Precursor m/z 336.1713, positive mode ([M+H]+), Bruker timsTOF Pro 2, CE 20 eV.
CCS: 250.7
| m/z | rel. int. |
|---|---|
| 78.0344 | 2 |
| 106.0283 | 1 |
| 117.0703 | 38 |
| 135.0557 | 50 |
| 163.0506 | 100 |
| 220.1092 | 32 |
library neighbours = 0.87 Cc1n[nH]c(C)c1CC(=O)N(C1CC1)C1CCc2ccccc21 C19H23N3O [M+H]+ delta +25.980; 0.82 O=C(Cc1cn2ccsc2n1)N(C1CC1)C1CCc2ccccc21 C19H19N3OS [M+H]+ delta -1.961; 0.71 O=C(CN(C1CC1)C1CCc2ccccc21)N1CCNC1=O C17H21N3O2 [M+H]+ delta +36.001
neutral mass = 335.1634
candidate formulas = C20H21N3O2 (+1.9 ppm), C19H26ClNO2 (-3.5 ppm), C17H25ClF3N (+3.8 ppm), C15H21F4N3O (+5.8 ppm), C9H23F2N5O6 (+7.1 ppm); 36 CHNOPSFCl formulas within 10 ppm
formula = C20H21N3O2
fragments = 220.1092 C11H14N3O2+, 163.0506 C8H7N2O2+, 135.0557 C7H7N2O+, 117.0703 C9H9+
smiles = C1CC(N(C(=O)CNC(=O)c2ccccn2)C2CC2)c2ccccc21
